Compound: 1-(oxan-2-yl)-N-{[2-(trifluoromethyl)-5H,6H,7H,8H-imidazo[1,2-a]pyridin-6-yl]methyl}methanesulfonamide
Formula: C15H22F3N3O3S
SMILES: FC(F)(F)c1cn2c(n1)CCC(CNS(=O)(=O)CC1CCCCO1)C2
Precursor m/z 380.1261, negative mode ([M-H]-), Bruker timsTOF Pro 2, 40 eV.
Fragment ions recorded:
TALL (over 30%): 148.0257,189.0665,380.1257 [C15H21F3N3O3S-]
MEDIUM (5 to 30%): 91.9784,147.0615,214.0593,218.0900 [C9H11F3N3-]
